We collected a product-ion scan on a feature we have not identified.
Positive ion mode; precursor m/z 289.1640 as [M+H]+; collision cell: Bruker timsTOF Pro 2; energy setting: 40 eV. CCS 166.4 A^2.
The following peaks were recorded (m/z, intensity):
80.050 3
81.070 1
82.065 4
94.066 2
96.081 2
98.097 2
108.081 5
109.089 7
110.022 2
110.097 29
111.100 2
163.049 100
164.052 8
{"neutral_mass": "288.1562", "precursor_ion": "C13H20F3N4+", "fragments": "163.049 C6H6F3N2+, 110.097 C7H12N+, 108.081 C7H10N+, 82.065 C5H8N+", "formula": "C13H19F3N4", "rdbe": "5", "groups": "secondary amine; tertiary amine; pyrrolidine; pyrazole; trifluoromethyl", "smiles": "Cn1nc(C(F)(F)F)cc1CN1CCC2(CCCN2)C1", "name": "7-{[1-methyl-3-(trifluoromethyl)-1H-pyrazol-5-yl]methyl}-1,7-diazaspiro[4.4]nonane"}
